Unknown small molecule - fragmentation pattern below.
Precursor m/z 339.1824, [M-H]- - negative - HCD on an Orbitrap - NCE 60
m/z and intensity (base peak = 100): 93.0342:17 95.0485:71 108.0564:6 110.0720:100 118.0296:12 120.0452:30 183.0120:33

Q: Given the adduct [M-H]-, what is the neutral mass? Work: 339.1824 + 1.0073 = 340.1897 Da.
Within 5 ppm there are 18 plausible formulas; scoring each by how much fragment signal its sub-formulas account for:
C9H22F2N10O2 +0.4 ppm, 72%
C19H24N4O2 -0.7 ppm, 88%
C14H24F4N4O +3.1 ppm, 72%
C12H21FN10O +3.8 ppm, 88%
C16H25FN4O3 -4.1 ppm, 88%
Candidate C19H24N4O2 preferred (-0.7 ppm, RDBE 10); candidates such as C12H21FN10O achieve the same coverage only with more heteroatom kinds.
MS2 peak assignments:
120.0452 C7H6NO-, loss of C12H17N3O
118.0296 C7H4NO-, loss of C12H19N3O
110.0720 C5H8N3-, loss of C14H15NO2
108.0564 C5H6N3-, loss of C14H17NO2
95.0485 C4H5N3-, loss of C15H18NO2
93.0342 C6H5O-, loss of C13H18N4O
The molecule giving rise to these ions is Cc1cc(NC(=O)NC2CC3(CCCC3)Oc3ccccc32)n(C)n1 (C19H24N4O2).
